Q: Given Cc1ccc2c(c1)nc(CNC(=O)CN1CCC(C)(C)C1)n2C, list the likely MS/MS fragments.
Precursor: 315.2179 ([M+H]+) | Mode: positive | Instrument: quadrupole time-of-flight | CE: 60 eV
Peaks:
S > 30 % at m/z 112.1129 147.0925 159.0928 174.1035.
M 5–30 % at m/z 79.0550 83.0864 91.0551 106.0658 117.0584 132.0687 133.0769 144.0692 146.0850.
W ≤ 5 % at m/z 70.0664 143.0609 158.0844.
